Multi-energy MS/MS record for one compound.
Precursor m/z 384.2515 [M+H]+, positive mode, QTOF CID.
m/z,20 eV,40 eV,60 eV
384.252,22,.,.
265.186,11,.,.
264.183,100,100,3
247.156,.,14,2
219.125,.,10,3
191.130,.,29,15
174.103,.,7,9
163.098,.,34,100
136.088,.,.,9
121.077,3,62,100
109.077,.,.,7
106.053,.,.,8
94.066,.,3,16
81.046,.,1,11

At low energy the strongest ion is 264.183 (C13H22N5O+), but at high energy 163.098 (C8H11N4+) outgrows it.
Q: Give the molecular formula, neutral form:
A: C20H29N7O
Q: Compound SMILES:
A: Cc1nc(C(=O)N(C)C)nc(N2CCC(NC3CCCn4nccc43)C2)c1C
